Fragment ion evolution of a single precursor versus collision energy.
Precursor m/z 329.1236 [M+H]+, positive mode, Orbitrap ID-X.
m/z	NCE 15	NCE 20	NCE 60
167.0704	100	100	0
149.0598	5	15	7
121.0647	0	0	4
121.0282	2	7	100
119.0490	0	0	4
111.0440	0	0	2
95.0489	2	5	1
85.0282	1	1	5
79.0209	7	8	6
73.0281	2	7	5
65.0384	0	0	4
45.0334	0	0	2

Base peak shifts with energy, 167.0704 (C9H11O3+) first, then 121.0282 (C7H5O2+) at the top of the ramp.
FRAGMENTS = 167.0704 C9H11O3+, 149.0598 C9H9O2+, 121.0282 C7H5O2+
FORMULA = C15H20O8
SMILES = c1cc(O)ccc1C(=O)CCOC1OC(CO)C(O)C(O)C1O
MAIN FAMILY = Pinaceae
